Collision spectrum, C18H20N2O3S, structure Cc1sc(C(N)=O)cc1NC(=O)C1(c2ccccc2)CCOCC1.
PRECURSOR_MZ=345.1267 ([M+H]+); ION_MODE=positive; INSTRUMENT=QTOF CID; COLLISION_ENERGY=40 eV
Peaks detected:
s [>30%]: 131.0863 / 91.0552 / 105.0707 / 143.0863 / 117.0706
m [5-30%]: 103.0552 / 161.0964 / 114.0381 / 157.0439 / 128.0627 / 140.0170 / 83.0502
Ion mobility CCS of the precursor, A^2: 181.5
